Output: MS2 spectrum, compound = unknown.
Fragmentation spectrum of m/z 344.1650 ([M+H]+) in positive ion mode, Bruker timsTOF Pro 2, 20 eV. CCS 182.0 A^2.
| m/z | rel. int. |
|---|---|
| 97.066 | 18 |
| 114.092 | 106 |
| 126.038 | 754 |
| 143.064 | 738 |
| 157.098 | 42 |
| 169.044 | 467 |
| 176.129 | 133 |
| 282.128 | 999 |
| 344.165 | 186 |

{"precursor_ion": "C15H26N3O4S+", "fragments": "282.128 C13H20N3O2S+, 176.129 C8H18NO3+, 169.044 C7H9N2OS+, 157.098 C7H13N2O2+, 143.064 C6H11N2S+, 126.038 C6H8NS+, 114.092 C6H12NO+", "formula": "C15H25N3O4S", "rdbe": "5", "groups": "alcohol; urea; thiazole", "smiles": "O=C(NCC1(OCCO)CCOCC1)NC(C)c1ncc(C)s1"}
